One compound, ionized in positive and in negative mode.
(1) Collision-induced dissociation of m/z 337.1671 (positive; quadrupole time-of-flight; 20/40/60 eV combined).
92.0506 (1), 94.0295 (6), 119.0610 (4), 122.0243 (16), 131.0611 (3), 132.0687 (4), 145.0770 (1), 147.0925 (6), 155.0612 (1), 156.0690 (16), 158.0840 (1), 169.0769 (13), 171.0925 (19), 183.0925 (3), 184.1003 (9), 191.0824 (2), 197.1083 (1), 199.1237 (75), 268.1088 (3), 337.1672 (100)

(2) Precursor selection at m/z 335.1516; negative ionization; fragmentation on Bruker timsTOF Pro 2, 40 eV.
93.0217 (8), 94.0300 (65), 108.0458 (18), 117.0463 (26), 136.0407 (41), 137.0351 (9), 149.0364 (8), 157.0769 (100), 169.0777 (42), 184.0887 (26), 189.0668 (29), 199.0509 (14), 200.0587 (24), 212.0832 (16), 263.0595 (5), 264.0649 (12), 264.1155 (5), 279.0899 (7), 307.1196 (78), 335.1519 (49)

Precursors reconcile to 336.1598 from 337.1671 as [M+H]+; 336.1589 from 335.1516 as [M-H]-.
Formula: C19H20N4O2
Fragments: from the [M-H]- precursor, 307.1196 C17H15N4O2-; 169.0777 C11H9N2-; 157.0769 C10H9N2-; 136.0407 C7H6NO2-; 94.0300 C5H4NO-
Smiles: CCn1c(C2CCCN2C(=O)c2cc[nH]c(=O)c2)nc2ccccc21
Name: 4-[2-(1-ethyl-1H-1,3-benzodiazol-2-yl)pyrrolidine-1-carbonyl]-1,2-dihydropyridin-2-one
